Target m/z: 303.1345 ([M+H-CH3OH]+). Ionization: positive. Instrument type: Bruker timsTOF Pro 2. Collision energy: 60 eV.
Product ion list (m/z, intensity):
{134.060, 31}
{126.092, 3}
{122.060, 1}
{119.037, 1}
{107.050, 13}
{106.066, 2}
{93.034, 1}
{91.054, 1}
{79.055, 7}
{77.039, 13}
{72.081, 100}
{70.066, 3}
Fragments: 134.060 C8H8NO+, 107.050 C7H7O+, 72.081 C4H10N+
Formula: C17H22N2O5
Smiles: COC(=O)C(C)(C)N(C)C(=O)CCN1C(=O)COc2ccccc21
